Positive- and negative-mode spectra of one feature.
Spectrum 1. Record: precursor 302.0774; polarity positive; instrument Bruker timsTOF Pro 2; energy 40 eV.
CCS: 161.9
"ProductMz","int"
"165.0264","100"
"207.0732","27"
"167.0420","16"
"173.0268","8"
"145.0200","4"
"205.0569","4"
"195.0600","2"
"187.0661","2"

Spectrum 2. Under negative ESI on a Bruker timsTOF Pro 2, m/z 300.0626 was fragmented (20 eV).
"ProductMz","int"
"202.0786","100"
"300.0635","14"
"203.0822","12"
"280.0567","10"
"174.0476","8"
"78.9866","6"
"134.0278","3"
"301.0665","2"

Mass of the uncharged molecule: 301.0701 from 302.0774 as [M+H]+; 301.0699 from 300.0626 as [M-H]-.
Give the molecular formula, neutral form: C12H13F2N3O2S. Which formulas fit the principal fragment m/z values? from the [M+H]+ precursor, 207.0732 C11H9F2N2+; 205.0569 C11H7F2N2+; 167.0420 C8H5F2N2+; 165.0264 C8H3F2N2+; 145.0200 C8H2FN2+. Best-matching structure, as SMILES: CS(=O)(=O)NC1CCN(c2c(F)cc(C#N)cc2F)C1. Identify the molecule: N-[1-(4-cyano-2,6-difluorophenyl)pyrrolidin-3-yl]methanesulfonamide.
